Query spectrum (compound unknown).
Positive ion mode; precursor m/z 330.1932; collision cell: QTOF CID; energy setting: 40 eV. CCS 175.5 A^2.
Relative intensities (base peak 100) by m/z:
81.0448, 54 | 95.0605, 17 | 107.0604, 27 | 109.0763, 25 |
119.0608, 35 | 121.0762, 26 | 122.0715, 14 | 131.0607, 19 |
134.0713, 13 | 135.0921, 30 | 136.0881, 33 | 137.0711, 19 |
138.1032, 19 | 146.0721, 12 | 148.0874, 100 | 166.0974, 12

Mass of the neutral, [M+H]+ basis: 330.1932 - 1.0073 = 329.1859 Da
Of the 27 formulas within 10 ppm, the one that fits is C17H23N5O2 (+2.3 ppm, RDBE 9).
Product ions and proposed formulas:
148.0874 C8H10N3+, loss of C9H14N2O2
136.0881 C7H10N3+, loss of C10H14N2O2
135.0921 C8H11N2+, loss of C9H13N3O2
119.0608 C7H7N2+, loss of C10H17N3O2
81.0448 C4H5N2+, loss of C13H19N3O2
Note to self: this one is c1cc(C2OCCC2NCc2nc(C3CC3)no2)n(CC2CC2)n1, C17H23N5O2.
